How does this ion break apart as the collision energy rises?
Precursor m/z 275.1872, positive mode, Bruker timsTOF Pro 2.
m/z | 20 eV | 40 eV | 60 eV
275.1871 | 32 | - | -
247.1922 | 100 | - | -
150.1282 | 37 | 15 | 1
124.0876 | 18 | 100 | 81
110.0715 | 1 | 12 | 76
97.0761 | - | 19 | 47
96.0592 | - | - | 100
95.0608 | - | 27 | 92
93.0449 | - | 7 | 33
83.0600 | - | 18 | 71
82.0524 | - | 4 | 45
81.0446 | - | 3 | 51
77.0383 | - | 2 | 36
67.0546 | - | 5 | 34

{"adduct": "[M+H]+", "fragments": "247.1922 C14H23N4+; 150.1282 C10H16N+; 124.0876 C6H10N3+; 110.0715 C5H8N3+; 97.0761 C5H9N2+; 95.0608 C5H7N2+; 93.0449 C5H5N2+; 83.0600 C4H7N2+", "formula": "C15H22N4O", "smiles": "Cn1cc(N2CCN(CC3CC=CCC3)CC2=O)cn1", "name": "4-[(cyclohex-3-en-1-yl)methyl]-1-(1-methyl-1H-pyrazol-4-yl)piperazin-2-one"}
